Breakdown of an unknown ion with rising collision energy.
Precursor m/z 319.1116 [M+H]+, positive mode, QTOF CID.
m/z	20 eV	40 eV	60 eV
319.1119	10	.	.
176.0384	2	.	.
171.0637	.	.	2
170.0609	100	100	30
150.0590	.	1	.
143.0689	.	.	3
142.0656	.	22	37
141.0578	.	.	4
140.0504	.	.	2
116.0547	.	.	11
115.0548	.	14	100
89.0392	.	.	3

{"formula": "C16H18N2O3S", "smiles": "CS(=O)(=O)C1CCN(C(=O)c2c[nH]cc2-c2ccccc2)C1"}
